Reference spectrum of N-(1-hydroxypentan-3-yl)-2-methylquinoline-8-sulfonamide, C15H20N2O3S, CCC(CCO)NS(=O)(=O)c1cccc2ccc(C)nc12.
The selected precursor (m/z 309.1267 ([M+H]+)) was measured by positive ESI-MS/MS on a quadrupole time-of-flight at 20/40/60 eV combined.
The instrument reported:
major [>30%]: m/z 115.0546, 142.0657, 206.0276, 223.0541, 309.1272
minor [<5%]: m/z 140.0499, 141.0574, 225.0512
Collision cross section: 166.9
